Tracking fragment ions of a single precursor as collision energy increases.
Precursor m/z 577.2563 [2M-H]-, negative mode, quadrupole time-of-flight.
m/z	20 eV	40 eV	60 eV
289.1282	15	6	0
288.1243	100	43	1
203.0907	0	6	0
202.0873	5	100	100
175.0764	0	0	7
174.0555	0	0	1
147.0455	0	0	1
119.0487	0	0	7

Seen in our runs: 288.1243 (C16H18NO4-) tops the low-energy scan, 202.0873 (C12H12NO2-) tops the high-energy scan.
FRAGMENTS	288.1243 C16H18NO4-, 202.0873 C12H12NO2-
FORMULA	C16H19NO4
SMILES	CC(CN(C(=O)c1ccc2c(c1)CCO2)C1CC1)C(=O)O
